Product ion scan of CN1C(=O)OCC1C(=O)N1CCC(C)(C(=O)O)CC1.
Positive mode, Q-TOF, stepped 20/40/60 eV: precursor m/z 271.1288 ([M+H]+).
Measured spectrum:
{"Mz": [72.0446, 79.0550, 81.0702, 82.0654, 98.0970, 100.0399, 110.0969, 126.0924, 142.0866, 144.1028, 145.0605, 156.1023, 170.0821, 199.1442, 225.1237, 227.1383, 271.1286], "abundance": [37, 29, 60, 32, 193, 999, 43, 103, 50, 632, 41, 215, 26, 25, 185, 47, 694]}
CCS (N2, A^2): 160.0
